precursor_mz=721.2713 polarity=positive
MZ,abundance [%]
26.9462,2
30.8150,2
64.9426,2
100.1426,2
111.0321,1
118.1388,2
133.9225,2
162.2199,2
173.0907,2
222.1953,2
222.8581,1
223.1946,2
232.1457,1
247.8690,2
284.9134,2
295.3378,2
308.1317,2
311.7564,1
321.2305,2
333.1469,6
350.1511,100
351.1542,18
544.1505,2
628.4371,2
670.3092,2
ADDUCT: [2M+Na]+
FORMULA: C20H19N3O3
PRECURSOR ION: C40H38N6NaO6+
NAME: N-[3-(2-methoxypropanamido)phenyl]quinoline-2-carboxamide
SMILES: C(C)(OC)C(=O)Nc1cccc(NC(=O)c2ccc3ccccc3n2)c1
INSTRUMENT: Bruker timsTOF Pro 2
COLLISION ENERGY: 20/40/60 eV combined
CCS: 253.3
